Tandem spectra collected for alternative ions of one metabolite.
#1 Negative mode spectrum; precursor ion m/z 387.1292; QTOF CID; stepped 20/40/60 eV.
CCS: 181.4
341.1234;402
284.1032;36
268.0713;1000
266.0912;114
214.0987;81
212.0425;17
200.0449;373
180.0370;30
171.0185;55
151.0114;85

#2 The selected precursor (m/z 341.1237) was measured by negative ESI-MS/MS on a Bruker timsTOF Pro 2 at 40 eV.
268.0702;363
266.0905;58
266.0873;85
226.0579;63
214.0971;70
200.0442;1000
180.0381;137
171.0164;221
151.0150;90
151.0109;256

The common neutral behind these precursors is 342.1310 from 387.1292 as [M+HCOO]-, 342.1310 from 341.1237 as [M-H]-.
FORMULA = C15H17F3N4O2
FRAGMENTS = from the [M+HCOO]- precursor, 341.1234 C15H16F3N4O2-, 268.0713 C12H9F3N3O-, 266.0912 C13H11F3N3-, 200.0449 C8H5F3N3-, 151.0114 C7HF2N2-
SMILES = CNC(=O)CC1(O)CCCN(c2nc(C(F)(F)F)ccc2C#N)C1
NAME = 2-{1-[3-cyano-6-(trifluoromethyl)pyridin-2-yl]-3-hydroxypiperidin-3-yl}-N-methylacetamide
